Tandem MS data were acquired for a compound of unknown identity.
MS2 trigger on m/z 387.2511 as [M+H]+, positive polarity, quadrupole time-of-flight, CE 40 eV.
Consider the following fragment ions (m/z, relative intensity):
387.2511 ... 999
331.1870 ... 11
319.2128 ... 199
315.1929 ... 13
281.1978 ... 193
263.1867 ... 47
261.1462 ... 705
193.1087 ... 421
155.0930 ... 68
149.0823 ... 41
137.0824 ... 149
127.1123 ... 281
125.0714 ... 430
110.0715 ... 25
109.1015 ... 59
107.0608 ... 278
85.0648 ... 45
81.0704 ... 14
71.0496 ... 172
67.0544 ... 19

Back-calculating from [M+H]+, 387.2511 - 1.0073 yields a neutral mass of 386.2438 Da.
43 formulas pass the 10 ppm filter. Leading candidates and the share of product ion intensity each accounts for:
C17H31FN6O3 -0.9 ppm, 71%
C20H30N6O2 +2.1 ppm, 100%
C18H35N4O3P -2.2 ppm, 71%
C20H38N2OS2 +3.3 ppm, 91%
C19H34N2O6 +5.5 ppm, 78%
The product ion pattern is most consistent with C20H30N6O2 (mass error +2.1 ppm, RDBE 9).
The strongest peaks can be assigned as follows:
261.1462 C12H17N6O+, loss of C8H14O
193.1087 C9H13N4O+, loss of C11H18N2O
127.1123 C8H15O+, loss of C12H16N6O
125.0714 C6H9N2O+, loss of C14H22N4O
107.0608 C6H7N2+, loss of C14H24N4O2
Pretty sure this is N-[2-(propan-2-yl)oxan-3-yl]-6-{2-[(1H-pyrazol-1-yl)methyl]morpholin-4-yl}pyrimidin-4-amine, C20H30N6O2, SMILES CC(C)C1OCCCC1Nc1cc(N2CCOC(Cn3cccn3)C2)ncn1.
